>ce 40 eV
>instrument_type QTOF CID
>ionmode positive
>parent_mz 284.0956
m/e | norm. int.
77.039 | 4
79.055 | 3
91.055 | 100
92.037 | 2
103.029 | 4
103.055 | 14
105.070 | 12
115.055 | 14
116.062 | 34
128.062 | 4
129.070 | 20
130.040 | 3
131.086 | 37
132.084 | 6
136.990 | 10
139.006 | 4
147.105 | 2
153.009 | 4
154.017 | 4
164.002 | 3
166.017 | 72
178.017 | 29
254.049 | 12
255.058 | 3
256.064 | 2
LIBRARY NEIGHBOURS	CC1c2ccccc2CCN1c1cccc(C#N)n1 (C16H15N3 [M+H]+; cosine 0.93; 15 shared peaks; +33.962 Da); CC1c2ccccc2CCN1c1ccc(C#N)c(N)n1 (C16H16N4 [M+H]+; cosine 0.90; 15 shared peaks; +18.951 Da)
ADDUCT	[M+H]+
CANDIDATE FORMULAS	C16H14ClN3 (+2.5 ppm), C6H12ClF2N9 (+3.9 ppm), C15H19Cl2N (-4.0 ppm), C14H10FN5O (+4.9 ppm), C9H16F2N3O3P (-5.0 ppm); 26 CHNOPSFCl formulas within 10 ppm
FORMULA	C16H14ClN3
FRAGMENTS	178.017 C8H5ClN3+, 166.017 C7H5ClN3+, 131.086 C10H11+, 116.062 C9H8+, 91.055 C7H7+
GROUPS	nitrile, benzene ring, pyridine, aryl chloride
NAME	5-chloro-6-(1-methyl-1,2,3,4-tetrahydroisoquinolin-2-yl)pyridine-3-carbonitrile
SMILES	CC1c2ccccc2CCN1c1ncc(C#N)cc1Cl
